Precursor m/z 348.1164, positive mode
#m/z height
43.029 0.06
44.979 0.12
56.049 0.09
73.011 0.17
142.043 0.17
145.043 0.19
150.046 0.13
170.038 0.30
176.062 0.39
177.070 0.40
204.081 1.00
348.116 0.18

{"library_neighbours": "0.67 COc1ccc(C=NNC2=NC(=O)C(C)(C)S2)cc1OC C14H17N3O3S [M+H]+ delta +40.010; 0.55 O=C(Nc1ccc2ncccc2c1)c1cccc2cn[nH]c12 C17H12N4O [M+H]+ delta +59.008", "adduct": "[M+H]+", "candidate_formulas": "C12H13N9O4 (+0.2 ppm), C20H17N3OS (-0.3 ppm), C18H19FNO3P (+1.3 ppm), C9H17ClF3N7O2 (+2.0 ppm), C11H26ClN3O3S2 (-3.7 ppm); 39 CHNOPSFCl formulas within 5 ppm", "formula": "C20H17N3OS", "fragments": "204.081 C15H10N+; 177.070 C14H9+; 176.062 C14H8+; 170.038 C6H8N3OS+; 145.043 C5H9N2OS+; 142.043 C5H8N3S+; 73.011 C3H5S+; 44.979 CHS+", "smiles": "CCC1SC(NN=Cc2c3ccccc3cc3ccccc23)=NC1=O", "instrument": "Orbitrap ID-X, MSn scans merged into one pseudo-MS2", "collision_energy": "merged NCE 20/30/40/60"}
